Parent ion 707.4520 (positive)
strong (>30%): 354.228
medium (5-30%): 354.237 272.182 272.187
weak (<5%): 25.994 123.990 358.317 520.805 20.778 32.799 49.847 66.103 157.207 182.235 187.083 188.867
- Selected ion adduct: [2M+H]+
- From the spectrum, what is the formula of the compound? C20H27N5O
- Assign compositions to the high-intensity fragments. 354.228 C20H28N5O+, 272.187 C15H22N5+
- Give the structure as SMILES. CC(C)C1N(c2cnc(C#N)cn2)CC12CCN(C(=O)C1CC1C)CC2
- Instrument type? Bruker timsTOF Pro 2
- CE: 40 eV
- CCS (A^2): 208.7
